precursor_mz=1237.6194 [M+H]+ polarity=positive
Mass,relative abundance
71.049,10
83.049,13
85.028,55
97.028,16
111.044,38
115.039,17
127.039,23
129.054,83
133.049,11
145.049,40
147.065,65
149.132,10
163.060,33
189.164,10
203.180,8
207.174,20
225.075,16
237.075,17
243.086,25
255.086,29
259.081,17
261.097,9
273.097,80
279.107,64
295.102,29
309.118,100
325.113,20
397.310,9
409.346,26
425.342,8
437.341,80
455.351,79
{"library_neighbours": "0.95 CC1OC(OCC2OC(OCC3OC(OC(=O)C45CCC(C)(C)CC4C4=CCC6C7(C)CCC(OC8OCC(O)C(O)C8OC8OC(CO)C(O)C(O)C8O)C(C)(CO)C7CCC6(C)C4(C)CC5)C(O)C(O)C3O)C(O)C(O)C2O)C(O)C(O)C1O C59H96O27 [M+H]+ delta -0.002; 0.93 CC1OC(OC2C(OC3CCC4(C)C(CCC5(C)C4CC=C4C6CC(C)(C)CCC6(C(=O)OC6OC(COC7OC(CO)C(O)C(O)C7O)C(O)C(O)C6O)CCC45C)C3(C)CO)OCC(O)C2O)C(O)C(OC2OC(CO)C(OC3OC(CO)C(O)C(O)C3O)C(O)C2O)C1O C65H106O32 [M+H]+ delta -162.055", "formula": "C59H96O27", "class": "Prenol lipids", "name": "Macranthoidin A", "smiles": "CC1OC(OC2C(OC3CCC4(C)C(CCC5(C)C4CC=C4C6CC(C)(C)CCC6(C(=O)OC6OC(COC7OC(CO)C(O)C(O)C7O)C(O)C(O)C6O)CCC45C)C3(C)CO)OCC(O)C2O)C(O)C(OC2OC(CO)C(O)C(O)C2O)C1O", "main_family": "Caprifoliaceae", "instrument": "Orbitrap ID-X", "collision_energy": "NCE 20%"}
